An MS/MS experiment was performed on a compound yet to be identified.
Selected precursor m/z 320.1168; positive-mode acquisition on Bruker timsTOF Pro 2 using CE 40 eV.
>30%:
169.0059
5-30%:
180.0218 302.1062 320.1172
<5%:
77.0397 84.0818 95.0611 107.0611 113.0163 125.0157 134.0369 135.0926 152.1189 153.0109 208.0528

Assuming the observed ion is [M+H]+, M is 320.1168 - 1.0073 = 319.1095 Da.
54 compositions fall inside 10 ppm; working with C16H18ClN3O2 (+2.4 ppm; RDBE 9).
Sub-formulas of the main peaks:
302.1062 C16H17ClN3O+, loss of water (H2O)
180.0218 C9H7ClNO+, loss of C7H12N2O
169.0059 C8H6ClO2+, loss of C8H13N3
153.0109 C8H6ClO+, loss of C8H13N3O
152.1189 C8H14N3+, loss of C8H5ClO2
135.0926 C8H11N2+, loss of C8H8ClNO2
95.0611 C5H7N2+, loss of C11H12ClNO2
77.0397 C6H5+, loss of C10H14ClN3O2; phenyl
Putative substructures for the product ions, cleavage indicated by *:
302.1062 *C(=O)c1cccc(Cl)c1CN1CCC(c2cn[nH]c2)CC1
169.0059 *Cc1c(Cl)cccc1C(=O)O
153.0109 *Cc1c(Cl)cccc1C(*)=O
152.1189 *N1CCC(c2cn[nH]c2)CC1
So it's O=C(O)c1cccc(Cl)c1CN1CCC(c2cn[nH]c2)CC1, which fits C16H18ClN3O2.
